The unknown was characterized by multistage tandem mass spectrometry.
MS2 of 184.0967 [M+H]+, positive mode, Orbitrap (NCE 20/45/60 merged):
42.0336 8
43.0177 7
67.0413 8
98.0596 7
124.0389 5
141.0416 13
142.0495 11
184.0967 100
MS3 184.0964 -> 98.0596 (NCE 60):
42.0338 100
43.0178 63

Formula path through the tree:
C9H14NO3+ -(C4H6O2)-> C5H8NO+
Which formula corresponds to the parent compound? C9H13NO3
Which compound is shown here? 4-methyl-2-(2-methylpropyl)-1,3-oxazole-5-carboxylic acid
SMILES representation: Cc1nc(CC(C)C)oc1C(=O)O
